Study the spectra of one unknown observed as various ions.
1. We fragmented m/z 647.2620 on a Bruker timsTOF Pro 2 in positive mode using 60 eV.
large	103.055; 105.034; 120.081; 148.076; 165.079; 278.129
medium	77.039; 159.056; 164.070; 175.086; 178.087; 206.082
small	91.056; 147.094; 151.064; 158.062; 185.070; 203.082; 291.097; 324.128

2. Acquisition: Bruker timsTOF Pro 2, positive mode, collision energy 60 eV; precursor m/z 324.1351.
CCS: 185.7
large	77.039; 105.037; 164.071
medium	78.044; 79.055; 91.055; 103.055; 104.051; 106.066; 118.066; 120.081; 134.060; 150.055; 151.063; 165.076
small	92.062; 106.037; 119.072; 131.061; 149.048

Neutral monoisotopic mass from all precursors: 323.1274 from 647.2620 as [2M+H]+, 323.1278 from 324.1351 as [M+H]+.
Question: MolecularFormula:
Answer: C18H17N3O3
Question: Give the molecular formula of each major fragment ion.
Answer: from the [M+H]+ precursor, 164.071 C9H10NO2+; 151.063 C8H9NO2+; 150.055 C8H8NO2+; 106.066 C7H8N+; 77.039 C6H5+
Question: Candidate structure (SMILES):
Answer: CN(C)c1cccc(C(=O)OCc2nnc(-c3ccccc3)o2)c1
